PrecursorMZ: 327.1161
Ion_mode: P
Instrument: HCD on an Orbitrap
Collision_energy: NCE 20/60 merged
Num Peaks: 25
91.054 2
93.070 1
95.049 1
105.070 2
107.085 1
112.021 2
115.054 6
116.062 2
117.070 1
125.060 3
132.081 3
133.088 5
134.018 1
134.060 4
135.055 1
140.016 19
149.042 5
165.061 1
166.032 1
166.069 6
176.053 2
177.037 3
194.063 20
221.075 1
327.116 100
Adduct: [M+H]+
Formula: C18H18N2O2S
Smiles: COc1cccc(Oc2ncnc3sc4c(c23)CCCCC4)c1
